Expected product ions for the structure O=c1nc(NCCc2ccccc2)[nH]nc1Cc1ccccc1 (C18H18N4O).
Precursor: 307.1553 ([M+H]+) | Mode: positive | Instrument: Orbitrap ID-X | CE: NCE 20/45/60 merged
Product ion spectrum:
+++ (over 30%): 105.069, 307.155. ++ (5 to 30%): 79.054, 103.054. + (up to 5%): 95.049, 91.054, 203.093.
